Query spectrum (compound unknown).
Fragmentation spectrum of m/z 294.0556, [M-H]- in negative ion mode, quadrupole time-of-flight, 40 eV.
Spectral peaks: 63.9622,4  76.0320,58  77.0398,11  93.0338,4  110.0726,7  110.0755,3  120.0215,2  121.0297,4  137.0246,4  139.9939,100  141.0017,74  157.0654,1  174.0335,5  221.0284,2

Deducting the [M-H]- adduct from the precursor gives 294.0556 + 1.0073 = 295.0629 Da.
Mass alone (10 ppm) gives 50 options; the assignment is C12H13N3O4S, error +0.7 ppm, RDBE 8.
Can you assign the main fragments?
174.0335 C5H8N3O2S-, loss of C7H4O2
141.0017 C6H5O2S-, loss of C6H7N3O2
139.9939 C4H2N3OS-, loss of C8H10O3
121.0297 C7H5O2-, loss of C5H7N3O2S
110.0726 C5H8N3-, loss of C7H4O4S
93.0338 C6H5O-, loss of C6H7N3O3S
77.0398 C6H5-, loss of C6H7N3O4S
76.0320 C6H4-, loss of C6H8N3O4S
63.9622 O2S-, loss of C12H12N3O2
Everything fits CCn1cc(NS(=O)(=O)c2ccc(C(=O)O)cc2)cn1, a C12H13N3O4S molecule.
